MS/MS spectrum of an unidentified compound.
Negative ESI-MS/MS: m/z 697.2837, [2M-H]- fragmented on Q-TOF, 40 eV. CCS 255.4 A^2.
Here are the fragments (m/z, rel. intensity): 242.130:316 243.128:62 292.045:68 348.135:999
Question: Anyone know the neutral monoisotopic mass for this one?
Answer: 349.1460
Question: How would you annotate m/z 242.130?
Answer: C14H16N3O-
Question: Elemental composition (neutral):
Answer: C17H23N3O3S
Question: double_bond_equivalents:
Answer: 8
Question: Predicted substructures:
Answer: amide, sulfone, tertiary amine, benzene ring, indole, piperidine
Question: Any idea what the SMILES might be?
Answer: CS(=O)(=O)CCN1CCC(NC(=O)c2cc3ccccc3[nH]2)CC1
